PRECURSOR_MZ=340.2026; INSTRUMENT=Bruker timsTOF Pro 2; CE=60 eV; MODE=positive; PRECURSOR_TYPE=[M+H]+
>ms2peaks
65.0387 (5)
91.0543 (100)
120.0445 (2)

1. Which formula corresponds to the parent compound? C20H25N3O2
2. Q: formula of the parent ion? C20H26N3O2+
3. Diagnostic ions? 91.0543 = benzyl/tropylium
4. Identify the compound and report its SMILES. Cc1cncc(C(=O)NC2CN(Cc3ccccc3)CCC2CO)c1
